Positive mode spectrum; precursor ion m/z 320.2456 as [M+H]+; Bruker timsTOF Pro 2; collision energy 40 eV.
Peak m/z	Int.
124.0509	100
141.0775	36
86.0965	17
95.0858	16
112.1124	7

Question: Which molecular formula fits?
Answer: C17H29N5O
Question: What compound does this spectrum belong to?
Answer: 3-(1-methyl-1H-pyrazol-3-yl)-1-{[1-(piperidin-1-yl)cyclohexyl]methyl}urea
Question: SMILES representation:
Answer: Cn1ccc(NC(=O)NCC2(N3CCCCC3)CCCCC2)n1
